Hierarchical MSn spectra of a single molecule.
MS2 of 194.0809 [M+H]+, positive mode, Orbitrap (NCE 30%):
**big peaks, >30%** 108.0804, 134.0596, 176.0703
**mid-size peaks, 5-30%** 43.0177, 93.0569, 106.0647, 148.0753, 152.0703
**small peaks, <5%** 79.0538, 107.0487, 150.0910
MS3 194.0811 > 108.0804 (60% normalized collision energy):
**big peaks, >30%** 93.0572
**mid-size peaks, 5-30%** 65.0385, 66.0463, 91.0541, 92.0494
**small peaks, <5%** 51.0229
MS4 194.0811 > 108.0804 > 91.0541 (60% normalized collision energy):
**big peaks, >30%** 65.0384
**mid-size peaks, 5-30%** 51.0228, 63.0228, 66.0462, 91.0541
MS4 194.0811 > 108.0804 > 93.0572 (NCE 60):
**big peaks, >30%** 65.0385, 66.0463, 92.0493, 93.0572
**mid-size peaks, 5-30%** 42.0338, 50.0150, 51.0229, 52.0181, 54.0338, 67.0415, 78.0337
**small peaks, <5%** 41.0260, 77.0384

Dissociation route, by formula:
C10H12NO3+ -(C3H2O3)-> C7H10N+ -(H3N)-> C7H7+
C10H12NO3+ -(C3H2O3)-> C7H10N+ -(CH3)-> C6H7N+
1. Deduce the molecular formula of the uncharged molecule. C10H11NO3
2. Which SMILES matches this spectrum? CC(=O)Nc1cccc(C(=O)O)c1C
3. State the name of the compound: 3-ACETAMIDO-2-METHYLBENZOIC ACID
